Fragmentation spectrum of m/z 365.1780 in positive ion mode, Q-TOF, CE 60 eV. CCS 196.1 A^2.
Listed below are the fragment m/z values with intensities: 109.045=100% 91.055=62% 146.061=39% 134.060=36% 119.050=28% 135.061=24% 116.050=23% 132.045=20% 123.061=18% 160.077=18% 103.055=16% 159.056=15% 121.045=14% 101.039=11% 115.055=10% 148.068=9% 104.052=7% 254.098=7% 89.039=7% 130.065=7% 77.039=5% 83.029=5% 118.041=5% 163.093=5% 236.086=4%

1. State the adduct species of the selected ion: [M+H]+
2. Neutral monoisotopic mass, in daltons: 364.1699
3. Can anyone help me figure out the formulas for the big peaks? 146.061 C9H8NO+, 134.060 C8H8NO+, 119.050 C8H7O+, 109.045 C7H6F+, 91.055 C7H7+
4. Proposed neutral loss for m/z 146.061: C12H14FN3
5. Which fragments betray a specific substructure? 109.045 = fluorobenzyl, 91.055 = benzyl/tropylium
6. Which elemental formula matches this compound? C21H21FN4O
7. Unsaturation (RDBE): 13
8. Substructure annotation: amide; benzene ring; pyrrolidine; aryl fluoride
9. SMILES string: CC1CC(c2ccc(F)cc2)CN1C(=O)c1ccccc1Cn1cncn1
